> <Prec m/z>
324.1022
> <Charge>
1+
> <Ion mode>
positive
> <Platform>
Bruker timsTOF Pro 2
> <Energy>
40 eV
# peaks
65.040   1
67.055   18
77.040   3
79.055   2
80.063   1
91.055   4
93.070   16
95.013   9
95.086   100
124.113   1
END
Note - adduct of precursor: [M+H]+. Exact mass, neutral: 323.0940. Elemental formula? C14H17N3O4S. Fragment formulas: 95.086 C7H11+, 93.070 C7H9+, 67.055 C5H7+. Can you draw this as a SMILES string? O=S(=O)(NCc1noc(-c2ccco2)n1)C1C2CCCCC21.
